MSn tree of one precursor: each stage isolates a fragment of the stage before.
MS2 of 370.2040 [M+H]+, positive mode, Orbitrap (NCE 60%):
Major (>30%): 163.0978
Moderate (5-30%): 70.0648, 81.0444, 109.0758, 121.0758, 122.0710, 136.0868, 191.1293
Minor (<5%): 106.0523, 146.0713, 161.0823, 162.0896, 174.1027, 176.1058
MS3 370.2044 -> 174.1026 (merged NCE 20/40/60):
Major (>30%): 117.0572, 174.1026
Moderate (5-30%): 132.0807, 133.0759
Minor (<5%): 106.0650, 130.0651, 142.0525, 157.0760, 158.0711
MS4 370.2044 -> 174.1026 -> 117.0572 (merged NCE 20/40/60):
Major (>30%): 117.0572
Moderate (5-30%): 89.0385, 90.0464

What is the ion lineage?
C20H25FN5O+ -(C10H13FN2O)-> C10H12N3+ -(C2H5N2)-> C8H7N+
1. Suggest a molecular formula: C20H24FN5O
2. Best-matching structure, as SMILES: Cc1nc(C(=O)N2CCCc3cc(F)ccc32)nc(N2CCC(N)C2)c1C
3. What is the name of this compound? (3R)-1-[2-(6-fluoro-1,2,3,4-tetrahydroquinoline-1-carbonyl)-5,6-dimethylpyrimidin-4-yl]pyrrolidin-3-amine
